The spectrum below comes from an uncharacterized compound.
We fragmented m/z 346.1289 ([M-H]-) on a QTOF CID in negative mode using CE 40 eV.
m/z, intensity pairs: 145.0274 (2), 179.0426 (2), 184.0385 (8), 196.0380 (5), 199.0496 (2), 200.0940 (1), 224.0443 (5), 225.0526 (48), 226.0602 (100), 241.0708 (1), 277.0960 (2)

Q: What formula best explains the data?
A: C17H16F3N5
Q: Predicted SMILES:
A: Cc1ncccc1CNC(c1cccc(C(F)(F)F)c1)c1nnc[nH]1
